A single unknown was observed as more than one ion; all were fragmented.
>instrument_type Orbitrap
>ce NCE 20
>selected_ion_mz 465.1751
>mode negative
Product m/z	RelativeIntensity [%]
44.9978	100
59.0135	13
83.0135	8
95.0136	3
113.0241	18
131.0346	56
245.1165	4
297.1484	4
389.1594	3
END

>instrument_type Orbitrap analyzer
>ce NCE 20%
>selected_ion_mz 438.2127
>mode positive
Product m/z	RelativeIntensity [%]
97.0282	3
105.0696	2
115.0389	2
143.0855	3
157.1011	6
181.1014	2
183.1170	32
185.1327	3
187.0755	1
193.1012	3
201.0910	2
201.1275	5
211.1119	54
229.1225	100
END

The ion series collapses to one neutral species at 420.1769 from 465.1751 as [M+HCOO]-; 420.1789 from 438.2127 as [M+NH4]+.
1. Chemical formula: C22H28O8
2. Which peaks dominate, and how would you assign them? from the [M+NH4]+ precursor, 229.1225 C15H17O2+; 211.1119 C15H15O+; 201.1275 C14H17O+; 183.1170 C14H15+
3. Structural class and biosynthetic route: Terpenoids / Sesquiterpenoids / Germacrane sesquiterpenoids
4. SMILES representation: C=C1C(=O)OC2C=C(C)C(OC(C)=O)CC=C(C)CC(OC(=O)C(=CCO)CO)C12
